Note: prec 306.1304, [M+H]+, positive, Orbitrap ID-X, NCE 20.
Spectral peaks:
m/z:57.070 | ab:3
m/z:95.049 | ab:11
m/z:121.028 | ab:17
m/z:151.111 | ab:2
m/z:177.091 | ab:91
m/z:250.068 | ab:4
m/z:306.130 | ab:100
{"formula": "C17H17F2NO2", "groups": "amide; benzene ring; aryl fluoride", "smiles": "N(C(=O)c1ccc(OCCCC)cc1)c1ccc(F)cc1F"}
